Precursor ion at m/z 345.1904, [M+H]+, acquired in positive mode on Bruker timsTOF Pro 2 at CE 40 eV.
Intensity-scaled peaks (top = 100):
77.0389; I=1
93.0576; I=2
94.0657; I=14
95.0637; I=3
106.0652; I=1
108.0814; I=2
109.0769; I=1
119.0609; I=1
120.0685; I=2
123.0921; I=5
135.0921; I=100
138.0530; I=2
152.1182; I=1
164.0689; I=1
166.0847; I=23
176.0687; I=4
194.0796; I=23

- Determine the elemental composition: C16H23F3N4O
- Which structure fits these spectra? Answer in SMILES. Cn1nc(C2CC2)cc1CNC(=O)C1CCN(CC(F)(F)F)CC1
